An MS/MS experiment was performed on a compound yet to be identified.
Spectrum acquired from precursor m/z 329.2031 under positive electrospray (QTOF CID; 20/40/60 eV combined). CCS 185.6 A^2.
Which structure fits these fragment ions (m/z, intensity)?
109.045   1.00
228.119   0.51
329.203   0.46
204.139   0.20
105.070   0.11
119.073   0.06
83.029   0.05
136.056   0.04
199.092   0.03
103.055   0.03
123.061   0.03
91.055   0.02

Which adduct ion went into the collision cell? [M+H]+. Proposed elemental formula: C20H25FN2O. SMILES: OC1CCN(Cc2ccc(CNCc3ccccc3F)cc2)CC1.
